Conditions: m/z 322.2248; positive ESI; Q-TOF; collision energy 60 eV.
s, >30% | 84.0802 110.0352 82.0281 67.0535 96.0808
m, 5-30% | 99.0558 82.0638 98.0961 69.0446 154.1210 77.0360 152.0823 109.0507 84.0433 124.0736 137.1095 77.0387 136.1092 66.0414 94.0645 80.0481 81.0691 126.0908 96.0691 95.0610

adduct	[M+H]+
formula	C16H27N5O2
smiles	Cc1c(C(=O)NC2CCCC2N2CCC(O)C2)nnn1C(C)C
